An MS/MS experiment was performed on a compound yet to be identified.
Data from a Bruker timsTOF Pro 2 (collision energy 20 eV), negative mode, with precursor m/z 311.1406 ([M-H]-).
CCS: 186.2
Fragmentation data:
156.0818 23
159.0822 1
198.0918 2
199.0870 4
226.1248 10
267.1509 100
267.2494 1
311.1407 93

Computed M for [M-H]-: 311.1406 + 1.0073 = 312.1479
For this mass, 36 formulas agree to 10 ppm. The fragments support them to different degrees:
C10H22ClFN6O2 +0.6 ppm, 99%
C9H22FN6O3P +1.2 ppm, 99%
C18H20N2O3 +1.6 ppm, 99%
C12H21N6O2P +4.9 ppm, 99%
C11H17FN8O2 +6.5 ppm, 99%
Parsimony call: C18H20N2O3 (+1.6 ppm, RDBE 10) beats C12H21N6O2P, which covers the fragments equally but needs more heteroatom kinds.
The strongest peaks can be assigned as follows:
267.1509 C17H19N2O-, loss of carbon dioxide (CO2)
199.0870 C12H11N2O-, loss of C6H8O2
156.0818 C11H10N-, loss of C7H9NO3
Which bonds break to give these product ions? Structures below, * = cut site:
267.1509 *C(C)(NC(=O)c1ccc(Cn2cccc2)cc1)C1CC1
199.0870 *NC(=O)c1ccc(Cn2cccc2)cc1
156.0818 *c1ccc(Cn2cccc2)cc1
Annotated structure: 2-cyclopropyl-2-({4-[(1H-pyrrol-1-yl)methyl]phenyl}formamido)propanoic acid (C18H20N2O3), CC(NC(=O)c1ccc(Cn2cccc2)cc1)(C(=O)O)C1CC1
